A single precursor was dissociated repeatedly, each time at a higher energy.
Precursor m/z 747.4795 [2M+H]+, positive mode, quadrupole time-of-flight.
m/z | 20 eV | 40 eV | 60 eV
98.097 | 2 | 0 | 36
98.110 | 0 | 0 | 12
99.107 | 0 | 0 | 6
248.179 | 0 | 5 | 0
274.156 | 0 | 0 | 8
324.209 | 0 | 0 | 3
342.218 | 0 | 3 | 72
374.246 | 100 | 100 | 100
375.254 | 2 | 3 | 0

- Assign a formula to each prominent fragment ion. 374.246 C21H32N3O3+, 342.218 C20H28N3O2+, 98.097 C6H12N+
- Based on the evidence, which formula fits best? C21H31N3O3
- Assigned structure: COC1(CC(=O)Nc2ccc(C)c(NC(=O)CN3CCCCC3)c2)CCC1
- Compound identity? 2-(1-methoxycyclobutyl)-N-{4-methyl-3-[2-(piperidin-1-yl)acetamido]phenyl}acetamide
